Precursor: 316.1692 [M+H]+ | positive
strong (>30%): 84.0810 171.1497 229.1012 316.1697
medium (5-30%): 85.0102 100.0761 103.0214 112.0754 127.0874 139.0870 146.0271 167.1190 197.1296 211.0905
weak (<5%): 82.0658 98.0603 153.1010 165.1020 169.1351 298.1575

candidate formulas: C14H25N3O3S (+0.8 ppm), C14H23ClFN5 (-2.2 ppm), C11H24ClF2N5O (-5.8 ppm), C12H24F3N3OS (+8.6 ppm); 31 CHNOPSFCl formulas within 10 ppm
formula: C14H25N3O3S
precursor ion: C14H26N3O3S+
fragments: 229.1012 C10H17N2O2S+, 197.1296 C10H17N2O2+, 171.1497 C9H19N2O+, 167.1190 C9H15N2O+, 146.0271 C5H8NO2S+, 127.0874 C6H11N2O+, 100.0761 C5H10NO+, 84.0810 C5H10N+
neutral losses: C4H9NO (morpholine) to 229.1012
groups: tertiary amine, urea, morpholine, pyrrolidine
smiles: O=C(NC1CCS(=O)C1)N1CCCC1CN1CCOCC1
instrument: Bruker timsTOF Pro 2
collision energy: 20/40/60 eV combined
ccs: 173.5
